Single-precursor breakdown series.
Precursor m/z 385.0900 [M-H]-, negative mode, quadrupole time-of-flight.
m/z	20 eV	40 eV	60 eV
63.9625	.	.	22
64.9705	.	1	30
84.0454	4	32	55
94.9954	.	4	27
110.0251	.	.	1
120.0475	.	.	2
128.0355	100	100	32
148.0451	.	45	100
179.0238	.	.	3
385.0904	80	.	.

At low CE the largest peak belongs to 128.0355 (C5H6NO3-); by high CE, 148.0451 (C5H10NO2S-) is largest.
{"fragments": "148.0451 C5H10NO2S-, 128.0355 C5H6NO3-, 94.9954 C5H3S-, 84.0454 C4H6NO-, 64.9705 HO2S-, 63.9625 O2S-", "formula": "C16H22N2O5S2", "smiles": "C(=O)(O)C1CC1C(=O)NCCc1ccc(S(=O)(=O)N2CCCCC2)s1", "name": "rac-(1R,2R)-2-({2-[5-(piperidine-1-sulfonyl)thiophen-2-yl]ethyl}carbamoyl)cyclopropane-1-carboxylic acid"}
